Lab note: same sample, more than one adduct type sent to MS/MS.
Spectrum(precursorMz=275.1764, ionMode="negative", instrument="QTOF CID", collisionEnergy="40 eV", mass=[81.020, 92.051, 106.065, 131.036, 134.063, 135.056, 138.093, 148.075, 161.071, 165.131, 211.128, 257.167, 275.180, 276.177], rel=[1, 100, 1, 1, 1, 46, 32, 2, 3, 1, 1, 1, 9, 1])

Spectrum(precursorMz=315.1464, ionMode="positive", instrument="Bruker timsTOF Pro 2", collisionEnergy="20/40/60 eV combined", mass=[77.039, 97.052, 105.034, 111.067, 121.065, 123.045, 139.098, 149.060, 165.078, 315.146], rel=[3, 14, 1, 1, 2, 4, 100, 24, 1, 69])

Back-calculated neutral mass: 276.1837 from 275.1764 as [M-H]-, 276.1832 from 315.1464 as [M+K]+.
Give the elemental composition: C16H24N2O2
Assign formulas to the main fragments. from the [M+K]+ precursor, 139.098 C8H13NO+, 123.045 C7H7O2+, 97.052 C5H7NO+, 77.039 C6H5+
Report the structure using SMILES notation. Cc1cc(C(=O)NC(CCO)C2CCCCC2)ccn1
